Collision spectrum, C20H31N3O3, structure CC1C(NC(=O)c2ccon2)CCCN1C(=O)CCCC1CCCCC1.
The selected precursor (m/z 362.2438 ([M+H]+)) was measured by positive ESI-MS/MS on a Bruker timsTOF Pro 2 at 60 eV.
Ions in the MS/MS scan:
MINOR (0-5%): 82.065 / 193.097 / 83.073. INTERMEDIATE (5-30%): 93.070 / 79.054 / 81.070 / 77.038 / 96.008 / 70.065 / 91.054 / 67.054 / 107.086 / 135.117 / 96.081. DOMINANT (30-100%): 98.097.
